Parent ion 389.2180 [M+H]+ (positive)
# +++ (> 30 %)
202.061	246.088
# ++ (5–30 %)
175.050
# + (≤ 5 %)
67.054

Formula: C20H28N4O4
Rdbe: 9
Smiles: C1COCCN1c1nc2ccc(NC(=O)NCC3(O)CCCCCC3)cc2o1
Instrument: Orbitrap ID-X
Collision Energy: 60% (normalized)
